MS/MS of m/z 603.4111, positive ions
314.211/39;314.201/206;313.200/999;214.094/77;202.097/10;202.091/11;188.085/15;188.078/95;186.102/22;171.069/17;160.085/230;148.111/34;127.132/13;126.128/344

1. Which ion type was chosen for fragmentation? [2M+Na]+
2. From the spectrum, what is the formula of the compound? C16H26N4O
3. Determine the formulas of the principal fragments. 313.200 C16H26N4NaO+; 214.094 C10H13N3NaO+; 188.078 C8H11N3NaO+; 160.085 C7H11N3Na+; 126.128 C8H16N+
4. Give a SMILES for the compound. Cc1c(C2CC2)n[nH]c1NC(=O)C(C)N1CCCCCC1
5. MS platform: Bruker timsTOF Pro 2
6. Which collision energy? 60 eV
7. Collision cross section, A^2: 263.6
